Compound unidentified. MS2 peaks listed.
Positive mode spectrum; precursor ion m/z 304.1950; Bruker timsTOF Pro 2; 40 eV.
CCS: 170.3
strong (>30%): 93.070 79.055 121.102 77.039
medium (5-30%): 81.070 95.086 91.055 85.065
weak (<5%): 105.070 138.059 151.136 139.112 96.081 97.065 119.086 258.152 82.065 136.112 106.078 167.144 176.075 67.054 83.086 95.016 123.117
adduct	[M+H]+
neutral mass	303.1868
precursor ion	C15H30NO3S+
fragments	121.102 C9H13+; 95.086 C7H11+; 93.070 C7H9+; 91.055 C7H7+; 85.065 C5H9O+; 81.070 C6H9+; 79.055 C6H7+; 77.039 C6H5+
formula	C15H29NO3S
rdbe	2
groups	tertiary amine
smiles	CCOC1CC(N(C)CCS(C)(=O)=O)C12CCCCC2
